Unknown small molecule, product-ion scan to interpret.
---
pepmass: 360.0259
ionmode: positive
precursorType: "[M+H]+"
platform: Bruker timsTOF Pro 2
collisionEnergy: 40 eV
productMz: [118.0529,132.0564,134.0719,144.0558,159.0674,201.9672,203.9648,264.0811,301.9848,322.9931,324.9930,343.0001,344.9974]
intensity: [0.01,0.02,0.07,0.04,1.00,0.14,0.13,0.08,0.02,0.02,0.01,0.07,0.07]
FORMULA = C15H11BrFN5
RDBE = 12
SMILES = NC1=Nc2nc3ccccc3n2C(c2ccc(Br)cc2F)N1
